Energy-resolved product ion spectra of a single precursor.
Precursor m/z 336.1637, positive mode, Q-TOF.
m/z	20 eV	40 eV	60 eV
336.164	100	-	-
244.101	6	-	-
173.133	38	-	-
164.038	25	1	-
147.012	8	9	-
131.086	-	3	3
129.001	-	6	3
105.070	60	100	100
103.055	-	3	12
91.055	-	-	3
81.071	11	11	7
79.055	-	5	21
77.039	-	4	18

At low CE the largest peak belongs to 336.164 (C18H26NO3S+); by high CE, 105.070 (C8H9+) is largest.
- Which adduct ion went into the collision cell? [M+H]+
- State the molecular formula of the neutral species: C18H25NO3S
- Give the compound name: N-{[1-(3-methylphenyl)cyclopentyl]methyl}-1,1-dioxo-1lambda6-thiolane-3-carboxamide
- Which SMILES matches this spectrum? Cc1cccc(C2(CNC(=O)C3CCS(=O)(=O)C3)CCCC2)c1
